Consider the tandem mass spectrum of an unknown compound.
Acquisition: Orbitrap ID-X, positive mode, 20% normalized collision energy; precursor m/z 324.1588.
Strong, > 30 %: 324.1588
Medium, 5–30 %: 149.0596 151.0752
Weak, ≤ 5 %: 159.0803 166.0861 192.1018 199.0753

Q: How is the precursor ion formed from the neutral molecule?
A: [M+H]+
Q: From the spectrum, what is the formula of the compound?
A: C20H21NO3
Q: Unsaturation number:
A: 11
Q: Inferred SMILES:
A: COc1ccc(CCc2cc(=O)c3ccccc3n2C)cc1OC
